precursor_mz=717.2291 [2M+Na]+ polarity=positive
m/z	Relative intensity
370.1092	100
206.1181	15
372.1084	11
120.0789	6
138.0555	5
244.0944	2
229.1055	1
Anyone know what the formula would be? C18H21NO4S
What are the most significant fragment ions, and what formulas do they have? 370.1092 C18H21NNaO4S+, 206.1181 C12H16NO2+, 138.0555 C7H8NO2+, 120.0789 C6H11NNa+
What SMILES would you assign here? CN(C(=O)c1occc1CS(=O)(=O)c1ccccc1)C1CCCC1
Instrument: Bruker timsTOF Pro 2
Energy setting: 60 eV
Collision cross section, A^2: 265.3
